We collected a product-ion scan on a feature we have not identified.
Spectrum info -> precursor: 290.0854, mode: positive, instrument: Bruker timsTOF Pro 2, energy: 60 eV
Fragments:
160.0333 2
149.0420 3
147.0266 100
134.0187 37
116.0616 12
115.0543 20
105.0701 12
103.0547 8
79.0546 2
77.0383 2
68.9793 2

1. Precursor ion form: [M+H]+
2. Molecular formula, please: C15H15NO3S
3. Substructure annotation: carboxylic acid; amide; benzene ring; thiophene
4. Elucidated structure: O=C(Cc1csc2ccccc12)NC1CC(C(=O)O)C1
